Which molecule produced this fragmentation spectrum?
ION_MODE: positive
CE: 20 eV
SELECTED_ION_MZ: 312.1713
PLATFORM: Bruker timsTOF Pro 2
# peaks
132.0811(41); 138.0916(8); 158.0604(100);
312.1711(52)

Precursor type [M+H]+; M(neutral) = 312.1713 - 1.0073 = 311.1640 Da.
Only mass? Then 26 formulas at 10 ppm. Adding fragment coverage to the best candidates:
C18H21N3O2 +2.1 ppm, 100%
C8H19F2N9O2 +3.4 ppm, 100%
C11H18FN9O +7.0 ppm, 100%
Parsimony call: C18H21N3O2 (+2.1 ppm, RDBE 10) beats C8H19F2N9O2, which covers the fragments equally but needs more heteroatom kinds.
Assign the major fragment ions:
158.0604 C10H8NO+, loss of C8H14N2O
138.0916 C8H12NO+, loss of C10H10N2O
132.0811 C9H10N+, loss of C9H12N2O2
Substructures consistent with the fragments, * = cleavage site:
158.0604 *C(=O)c1cc2c(C)cccn2c1
138.0916 *CC(C)c1c(C)noc1C
132.0811 *c1cc2c(C)cccn2c1
Everything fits Cc1noc(C)c1C(C)CNC(=O)c1cc2c(C)cccn2c1, a C18H21N3O2 molecule.
